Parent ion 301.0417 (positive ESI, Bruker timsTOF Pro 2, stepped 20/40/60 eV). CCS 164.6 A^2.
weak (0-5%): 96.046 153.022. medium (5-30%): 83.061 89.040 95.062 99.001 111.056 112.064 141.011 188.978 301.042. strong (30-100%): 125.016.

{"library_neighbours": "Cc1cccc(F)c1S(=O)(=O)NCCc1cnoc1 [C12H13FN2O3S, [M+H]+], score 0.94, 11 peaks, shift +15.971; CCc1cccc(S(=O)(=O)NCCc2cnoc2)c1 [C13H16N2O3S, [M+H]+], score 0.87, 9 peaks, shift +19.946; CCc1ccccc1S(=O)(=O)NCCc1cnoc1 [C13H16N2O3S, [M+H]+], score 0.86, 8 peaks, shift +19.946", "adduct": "[M+H]+", "neutral_mass": "300.0335", "formula": "C12H13ClN2O3S", "groups": "sulfonamide; benzene ring; aryl chloride", "smiles": "Cc1cccc(Cl)c1S(=O)(=O)NCCc1cnoc1", "name": "2-chloro-6-methyl-N-[2-(1,2-oxazol-4-yl)ethyl]benzene-1-sulfonamide"}
